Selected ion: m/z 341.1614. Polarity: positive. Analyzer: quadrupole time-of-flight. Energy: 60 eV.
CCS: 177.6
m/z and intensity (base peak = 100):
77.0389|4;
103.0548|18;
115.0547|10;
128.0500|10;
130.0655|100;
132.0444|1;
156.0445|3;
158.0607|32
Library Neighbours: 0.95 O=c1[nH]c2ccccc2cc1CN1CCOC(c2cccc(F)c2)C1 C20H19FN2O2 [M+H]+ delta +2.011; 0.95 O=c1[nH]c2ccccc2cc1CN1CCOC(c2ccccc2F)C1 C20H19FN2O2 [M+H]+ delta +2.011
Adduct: [M+H]+
Formula: C18H20N4O3
Fragments: 158.0607 C10H8NO+; 156.0445 C10H6NO+; 130.0655 C9H8N+; 128.0500 C9H6N+; 77.0389 C6H5+
Diagnostic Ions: 77.0389 = phenyl
Smiles: Cc1noc(C2CCC(CNCc3cc4ccccc4nc3O)O2)n1
Name: 3-[({[(2R,5S)-5-(3-methyl-1,2,4-oxadiazol-5-yl)oxolan-2-yl]methyl}amino)methyl]quinolin-2-ol
